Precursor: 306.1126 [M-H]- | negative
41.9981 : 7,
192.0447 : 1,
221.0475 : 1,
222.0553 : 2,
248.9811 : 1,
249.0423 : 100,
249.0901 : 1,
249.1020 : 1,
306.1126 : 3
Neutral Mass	307.1208
Formula	C19H17NO3
Fragments	249.0423 C15H7NO3-, 41.9981 CNO-
Smiles	CC(C)(C)C(=O)Nc1ccc2c(c1)C(=O)C(=O)c1ccccc1-2
Instrument	Orbitrap ID-X
Collision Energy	NCE 45
